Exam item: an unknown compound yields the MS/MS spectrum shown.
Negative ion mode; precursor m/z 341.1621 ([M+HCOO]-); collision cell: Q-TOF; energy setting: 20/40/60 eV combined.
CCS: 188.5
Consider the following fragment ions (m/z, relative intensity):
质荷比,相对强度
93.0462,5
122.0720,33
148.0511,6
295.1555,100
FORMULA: C17H20N4O
SMILES: Cc1nccc(CNC(=O)NCC2(c3ccccc3)CC2)n1
